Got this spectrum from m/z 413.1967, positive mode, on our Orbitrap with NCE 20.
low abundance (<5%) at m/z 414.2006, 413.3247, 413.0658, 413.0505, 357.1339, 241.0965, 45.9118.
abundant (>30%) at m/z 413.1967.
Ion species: [M+H]+
Which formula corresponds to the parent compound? C25H24N4O2
Inferred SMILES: CC(C)Cn1c(=O)c(-c2ccc(C(=O)NCc3ccncc3)cc2)nc2ccccc21
Name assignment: 4-[4-(2-METHYLPROPYL)-3-OXO-3,4-DIHYDROQUINOXALIN-2-YL]-N-[(PYRIDIN-4-YL)METHYL]BENZAMIDE
